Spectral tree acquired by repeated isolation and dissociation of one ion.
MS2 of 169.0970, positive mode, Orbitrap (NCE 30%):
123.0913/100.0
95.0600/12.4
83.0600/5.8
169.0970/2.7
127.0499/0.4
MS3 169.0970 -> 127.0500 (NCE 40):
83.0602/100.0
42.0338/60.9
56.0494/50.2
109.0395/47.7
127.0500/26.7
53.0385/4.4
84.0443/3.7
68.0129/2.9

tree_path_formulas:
C8H13N2O2+ -(C3H6)-> C5H7N2O2+
What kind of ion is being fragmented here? [M+H]+
Give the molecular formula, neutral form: C8H12N2O2
Compound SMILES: CCC(C(=O)O)n1ccc(C)n1
